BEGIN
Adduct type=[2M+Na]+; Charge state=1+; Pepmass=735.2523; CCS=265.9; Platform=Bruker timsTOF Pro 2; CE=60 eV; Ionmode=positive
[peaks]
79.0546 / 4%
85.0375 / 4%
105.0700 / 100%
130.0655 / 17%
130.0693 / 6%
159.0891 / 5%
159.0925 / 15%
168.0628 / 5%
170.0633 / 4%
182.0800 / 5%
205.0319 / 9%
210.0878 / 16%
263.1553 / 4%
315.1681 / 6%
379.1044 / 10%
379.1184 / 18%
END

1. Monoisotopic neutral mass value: 356.1307
2. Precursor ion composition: C36H40N8NaO4S2+
3. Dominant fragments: 105.0700 C8H9+, 79.0546 C6H7+
4. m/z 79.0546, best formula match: C6H7+
5. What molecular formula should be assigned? C18H20N4O2S
6. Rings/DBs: 11
7. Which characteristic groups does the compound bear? benzene ring
8. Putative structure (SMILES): Cc1ccc(CS(=O)(=O)Cc2nnnn2-c2c(C)cccc2C)cc1
9. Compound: 1-(2,6-dimethylphenyl)-5-{[(4-methylphenyl)methanesulfonyl]methyl}-1H-1,2,3,4-tetrazole
